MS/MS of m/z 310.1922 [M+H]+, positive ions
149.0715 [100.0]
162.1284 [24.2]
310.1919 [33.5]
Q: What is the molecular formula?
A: C19H23N3O
Q: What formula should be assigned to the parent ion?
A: C19H24N3O+
Q: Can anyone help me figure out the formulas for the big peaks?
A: 162.1284 C11H16N+; 149.0715 C8H9N2O+
Q: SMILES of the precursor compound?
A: Cc1cc(C)c2c(c1)CCN(C(=O)Nc1ccc(C)nc1C)C2
Q: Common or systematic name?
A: N-(2,6-dimethylpyridin-3-yl)-6,8-dimethyl-1,2,3,4-tetrahydroisoquinoline-2-carboxamide
Q: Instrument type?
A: Bruker timsTOF Pro 2
Q: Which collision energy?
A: 20 eV
Q: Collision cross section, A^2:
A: 184.6
